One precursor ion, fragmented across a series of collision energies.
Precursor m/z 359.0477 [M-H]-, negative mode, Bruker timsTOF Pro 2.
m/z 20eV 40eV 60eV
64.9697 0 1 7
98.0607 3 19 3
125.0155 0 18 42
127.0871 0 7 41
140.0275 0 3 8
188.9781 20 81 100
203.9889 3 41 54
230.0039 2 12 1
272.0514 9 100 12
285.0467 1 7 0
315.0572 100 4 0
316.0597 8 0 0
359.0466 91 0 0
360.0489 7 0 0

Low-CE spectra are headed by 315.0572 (C13H16ClN2O3S-); high-CE spectra are headed by 188.9781 (C7H6ClO2S-).
- What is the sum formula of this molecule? C14H17ClN2O5S
- SMILES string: Cc1c(Cl)cc(C(=O)O)cc1S(=O)(=O)N1CCCC(C(N)=O)C1
